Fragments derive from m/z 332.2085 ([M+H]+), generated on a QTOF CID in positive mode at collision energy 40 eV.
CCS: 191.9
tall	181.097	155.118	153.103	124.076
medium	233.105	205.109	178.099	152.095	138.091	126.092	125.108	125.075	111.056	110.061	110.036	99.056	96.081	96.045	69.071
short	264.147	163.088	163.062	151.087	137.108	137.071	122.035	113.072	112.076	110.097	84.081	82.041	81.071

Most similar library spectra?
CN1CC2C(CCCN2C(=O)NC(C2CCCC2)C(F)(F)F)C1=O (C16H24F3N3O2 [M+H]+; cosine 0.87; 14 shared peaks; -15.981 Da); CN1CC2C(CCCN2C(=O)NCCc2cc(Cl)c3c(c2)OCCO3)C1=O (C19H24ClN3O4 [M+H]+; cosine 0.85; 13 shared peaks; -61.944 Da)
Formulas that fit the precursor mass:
C17H25N5O2 (+1.2 ppm), C12H28F3N5S (-1.6 ppm), C12H25F4N5O (+5.1 ppm), C17H30FNO2S (+9.3 ppm), C12H23F2N9 (-9.7 ppm); 17 CHNOPSFCl formulas within 10 ppm
Formula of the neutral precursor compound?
C17H25N5O2
Please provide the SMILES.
CC(C1CC1)n1cc(NC(=O)N2CCCC3C(=O)N(C)CC32)cn1
